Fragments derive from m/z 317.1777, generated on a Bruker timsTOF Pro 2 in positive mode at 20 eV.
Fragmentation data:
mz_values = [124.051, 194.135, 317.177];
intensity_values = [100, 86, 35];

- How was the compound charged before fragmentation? [M+H]+
- Neutral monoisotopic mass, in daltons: 316.1699
- What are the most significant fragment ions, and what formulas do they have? 194.135 C12H17FN+; 124.051 C5H6N3O+
- Anyone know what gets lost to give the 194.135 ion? C5H5N3O
- Formula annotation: C17H21FN4O
- Unsaturation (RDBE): 9
- Substructures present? urea, benzene ring, piperidine, pyrazole, aryl fluoride
- Please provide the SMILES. Cn1nccc1NC(=O)N1CCC(Cc2cccc(F)c2)CC1
